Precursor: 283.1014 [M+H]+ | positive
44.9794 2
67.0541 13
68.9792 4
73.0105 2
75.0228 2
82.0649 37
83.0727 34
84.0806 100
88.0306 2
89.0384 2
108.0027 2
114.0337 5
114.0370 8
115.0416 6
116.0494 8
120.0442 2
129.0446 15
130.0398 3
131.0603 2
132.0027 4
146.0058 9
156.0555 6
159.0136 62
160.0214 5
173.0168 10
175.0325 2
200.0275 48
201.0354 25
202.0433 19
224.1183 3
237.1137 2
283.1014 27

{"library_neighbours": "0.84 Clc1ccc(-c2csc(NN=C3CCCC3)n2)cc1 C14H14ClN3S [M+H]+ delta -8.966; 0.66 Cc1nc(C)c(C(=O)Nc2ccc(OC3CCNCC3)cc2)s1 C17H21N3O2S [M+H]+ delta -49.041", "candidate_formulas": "C15H14N4S (+0.7 ppm), C10H17F2N2O3P (-1.3 ppm), C12H15FN4OS (-3.3 ppm), C10H18O9 (-3.4 ppm), C6H14F4N4O4 (-3.5 ppm); 16 CHNOPSFCl formulas within 5 ppm", "formula": "C15H14N4S", "precursor_ion": "C15H15N4S+", "fragments": "202.0433 C10H8N3S+, 201.0354 C10H7N3S+, 200.0275 C10H6N3S+, 159.0136 C9H5NS+, 84.0806 C5H10N+, 83.0727 C5H9N+, 82.0649 C5H8N+, 67.0541 C5H7+", "name": "Remodelin", "smiles": "C1(=NNc2nc(-c3ccc(C#N)cc3)cs2)CCCC1", "instrument": "Orbitrap ID-X, MSn scans merged into one pseudo-MS2", "collision_energy": "merged NCE 20/30/40/60"}
